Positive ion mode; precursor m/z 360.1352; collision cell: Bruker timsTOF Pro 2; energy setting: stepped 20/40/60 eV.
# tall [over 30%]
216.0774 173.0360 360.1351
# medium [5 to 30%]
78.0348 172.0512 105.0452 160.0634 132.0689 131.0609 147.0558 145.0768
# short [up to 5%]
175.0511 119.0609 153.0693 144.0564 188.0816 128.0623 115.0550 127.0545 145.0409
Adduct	[M+H]+
Neutral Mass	359.1270
Formula	C21H17N3O3
Smiles	c1cccc2ncc(C(=O)NCCOc3cccc4ccccc34)c(=O)n12
